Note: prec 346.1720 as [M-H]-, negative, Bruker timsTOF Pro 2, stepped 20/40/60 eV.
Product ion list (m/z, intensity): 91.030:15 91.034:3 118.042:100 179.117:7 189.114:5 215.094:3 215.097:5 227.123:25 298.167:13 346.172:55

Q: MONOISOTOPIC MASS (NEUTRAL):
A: 347.1780
Q: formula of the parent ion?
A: C17H24N5OS-
Q: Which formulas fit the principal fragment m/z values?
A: 298.167 C16H20N5O-; 227.123 C11H19N2OS-; 189.114 C10H13N4-; 118.042 C6H4N3-
Q: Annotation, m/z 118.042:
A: C6H4N3-
Q: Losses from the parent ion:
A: CH4S (methanethiol) to 298.167
Q: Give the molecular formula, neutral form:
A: C17H25N5OS
Q: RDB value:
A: 8
Q: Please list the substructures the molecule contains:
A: urea, thioether, pyridine
Q: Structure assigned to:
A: 1-(2-methyl-1-{[1,2,4]triazolo[4,3-a]pyridin-3-yl}propyl)-3-[3-(methylsulfanyl)cyclopentyl]urea
Q: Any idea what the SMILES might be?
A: CSC1CCC(NC(=O)NC(c2nnc3ccccn23)C(C)C)C1
